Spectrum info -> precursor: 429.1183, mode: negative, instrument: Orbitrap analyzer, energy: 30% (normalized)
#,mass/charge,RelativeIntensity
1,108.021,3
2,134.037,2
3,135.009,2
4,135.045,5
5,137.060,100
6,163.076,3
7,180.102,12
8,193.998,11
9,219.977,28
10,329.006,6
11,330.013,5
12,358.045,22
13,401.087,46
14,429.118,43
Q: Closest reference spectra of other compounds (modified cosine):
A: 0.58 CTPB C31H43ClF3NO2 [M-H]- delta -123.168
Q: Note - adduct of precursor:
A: [M-H]-
Q: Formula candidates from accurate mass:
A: C19H28ClN2O3PS (+2.1 ppm), C20H22ClF3N2O3 (-3.6 ppm), C14H28FN4O4PS2 (-4.2 ppm); 126 CHNOPSFCl formulas within 5 ppm
Q: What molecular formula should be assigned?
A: C20H22ClF3N2O3
Q: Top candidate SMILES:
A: CCOc1cccc(OCCN(C)C)c1C(=O)Nc1ccc(Cl)c(C(F)(F)F)c1
